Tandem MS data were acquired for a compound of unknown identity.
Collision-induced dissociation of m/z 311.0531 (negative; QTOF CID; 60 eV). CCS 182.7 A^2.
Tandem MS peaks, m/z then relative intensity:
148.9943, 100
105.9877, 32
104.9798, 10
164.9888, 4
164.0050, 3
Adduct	[M-H]-
Neutral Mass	312.0602
Precursor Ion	C13H15N2O3S2-
Fragments	148.9943 C7H3NOS-
Formula	C13H16N2O3S2
Rdbe	7
Groups	sulfonamide, benzene ring, thiazole
Smiles	CCC1(CNS(=O)(=O)c2ccc3[nH]c(=O)sc3c2)CC1
